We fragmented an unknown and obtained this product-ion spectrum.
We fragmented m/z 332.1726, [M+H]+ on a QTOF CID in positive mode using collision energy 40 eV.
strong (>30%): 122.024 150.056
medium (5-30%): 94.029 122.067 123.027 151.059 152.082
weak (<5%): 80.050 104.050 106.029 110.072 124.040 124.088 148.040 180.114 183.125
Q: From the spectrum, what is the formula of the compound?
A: C16H21N5O3
Q: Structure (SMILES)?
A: CCOc1ncccc1C(=O)N(C)CC1OCCC1c1ncn[nH]1
